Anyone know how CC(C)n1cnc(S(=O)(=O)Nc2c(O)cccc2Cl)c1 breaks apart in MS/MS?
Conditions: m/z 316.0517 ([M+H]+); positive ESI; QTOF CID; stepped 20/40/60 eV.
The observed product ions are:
<87.0014, 18> C2H3N2S+; <107.0369, 9>; <110.0841, 13> C6H10N2+; <114.9963, 32> C3H3N2OS+; <130.9912, 9> C3H3N2O2S+; <143.0136, 71>; <157.0435, 100> C6H9N2OS+; <173.0385, 25> C6H9N2O2S+; <175.0543, 55> C6H11N2O2S+; <316.0524, 18> C12H15ClN3O3S+
